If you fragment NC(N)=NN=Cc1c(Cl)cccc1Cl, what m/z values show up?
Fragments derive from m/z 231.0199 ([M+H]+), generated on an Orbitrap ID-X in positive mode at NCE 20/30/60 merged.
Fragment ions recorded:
231.0206 100 (C8H9Cl2N4+), 213.9939 51 (C8H6Cl2N3+), 171.9719 44 (C7H4Cl2N+), 43.0291 25 (CH3N2+), 164.0013 21, 85.0508 12 (C2H5N4+), 59.0477 9 (CH5N3+), 154.0055 8, 172.9670 8, 58.0399 7 (CH4N3+), 188.9986 6
